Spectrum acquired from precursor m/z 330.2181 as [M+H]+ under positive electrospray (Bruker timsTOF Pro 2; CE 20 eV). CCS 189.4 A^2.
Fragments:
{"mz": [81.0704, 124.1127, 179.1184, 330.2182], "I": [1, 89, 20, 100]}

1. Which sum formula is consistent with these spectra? C19H27N3O2
2. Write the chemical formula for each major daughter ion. 179.1184 C10H15N2O+; 124.1127 C8H14N+
3. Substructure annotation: amide, secondary amine, benzene ring, pyrrolidine
4. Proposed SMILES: Cc1cc(NC(=O)C2CC3CCCCC3N2)ccc1C(=O)N(C)C
